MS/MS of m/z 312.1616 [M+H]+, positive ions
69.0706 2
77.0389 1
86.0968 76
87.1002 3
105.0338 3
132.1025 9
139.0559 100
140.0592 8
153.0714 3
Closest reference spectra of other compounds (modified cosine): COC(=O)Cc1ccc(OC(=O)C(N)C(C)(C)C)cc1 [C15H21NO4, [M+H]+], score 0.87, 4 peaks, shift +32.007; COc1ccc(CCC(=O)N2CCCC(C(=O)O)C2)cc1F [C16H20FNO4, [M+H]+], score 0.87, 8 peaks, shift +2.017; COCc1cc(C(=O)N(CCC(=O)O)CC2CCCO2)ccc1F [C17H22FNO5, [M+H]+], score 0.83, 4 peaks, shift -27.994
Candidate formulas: C16H22FNO4 (+3.3 ppm), C14H24F3NOS (+4.0 ppm), C12H27ClN3O2P (+4.4 ppm), C13H26FNO4S (-7.5 ppm), C11H20F3N5O2 (-8.3 ppm); 26 CHNOPSFCl formulas within 10 ppm
Best-fit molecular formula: C16H22FNO4
Assigned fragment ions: 153.0714 C9H10FO+; 139.0559 C8H8FO+; 132.1025 C6H14NO2+; 86.0968 C5H12N+
Enter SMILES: COc1ccc(CCC(=O)NC(C)(C(=O)O)C(C)C)cc1F
MS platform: Bruker timsTOF Pro 2
Which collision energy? 40 eV
CCS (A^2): 167.3
